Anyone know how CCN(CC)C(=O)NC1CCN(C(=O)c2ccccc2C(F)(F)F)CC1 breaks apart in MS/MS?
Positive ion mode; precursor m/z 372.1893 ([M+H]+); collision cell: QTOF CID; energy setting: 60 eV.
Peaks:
MZ;Rel. Int.;Annotation
145.026;1.000;C7H4F3+
173.021;0.543;C8H4F3O+
72.044;0.477;C3H6NO+
74.096;0.171;C4H12N+
100.076;0.116;C5H10NO+
130.029;0.096;C8H4NO+
182.041;0.053;C9H6F2NO+
95.030;0.033;
155.030;0.020;
Collision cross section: 177.7
